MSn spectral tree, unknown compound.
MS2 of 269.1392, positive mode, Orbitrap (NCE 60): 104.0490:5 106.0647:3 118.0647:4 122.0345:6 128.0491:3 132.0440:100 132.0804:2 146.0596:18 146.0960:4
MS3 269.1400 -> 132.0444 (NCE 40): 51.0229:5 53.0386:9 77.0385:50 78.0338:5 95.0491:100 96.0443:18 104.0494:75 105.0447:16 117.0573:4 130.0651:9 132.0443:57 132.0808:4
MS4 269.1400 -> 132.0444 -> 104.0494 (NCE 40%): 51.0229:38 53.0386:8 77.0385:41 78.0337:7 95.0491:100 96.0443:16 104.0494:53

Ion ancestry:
C15H17N4O+ -(C7H11N3)-> C8H6NO+ -(CO)-> C7H6N+
{"adduct": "[M+H]+", "formula": "C15H16N4O", "smiles": "O=C(Nc1cccnn1)N1CCCCc2ccccc21"}
